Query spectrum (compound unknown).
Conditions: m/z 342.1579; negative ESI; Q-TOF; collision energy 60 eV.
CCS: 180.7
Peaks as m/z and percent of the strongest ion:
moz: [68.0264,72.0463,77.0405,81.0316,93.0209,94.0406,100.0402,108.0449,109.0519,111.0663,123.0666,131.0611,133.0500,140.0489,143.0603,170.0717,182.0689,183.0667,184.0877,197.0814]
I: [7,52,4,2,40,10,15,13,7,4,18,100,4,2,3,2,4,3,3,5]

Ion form [M-H]-; neutral M computed as 342.1579 + 1.0073 = 343.1652.
Only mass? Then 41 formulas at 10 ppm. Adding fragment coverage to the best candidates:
C14H22FN5O4 -1.2 ppm, 98%
C17H21N5O3 +2.1 ppm, 100%
C15H26N3O4P -2.7 ppm, 97%
C14H25N5O3S -7.7 ppm, 97%
Formula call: C17H21N5O3 | +2.1 ppm | RDBE 10
Consistent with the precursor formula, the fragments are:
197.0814 C11H9N4-, loss of C6H11NO3
123.0666 C5H7N4-, loss of C12H13NO3
108.0449 C6H6NO-, loss of C11H14N4O2
100.0402 C4H6NO2-, loss of C13H14N4O
94.0406 C4H4N3-, loss of C13H16N2O3
72.0463 C3H6NO-, loss of C14H14N4O2
68.0264 C2H2N3-, loss of C15H18N2O3
Bond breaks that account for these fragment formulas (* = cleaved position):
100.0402 *C(=O)CC(=O)NC
72.0463 *CC(=O)NC
68.0264 *c1ncnn1*
The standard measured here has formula C17H21N5O3 and structure c1(C2COCCN2C(=O)CC(=O)NC)ncnn1Cc1ccccc1.
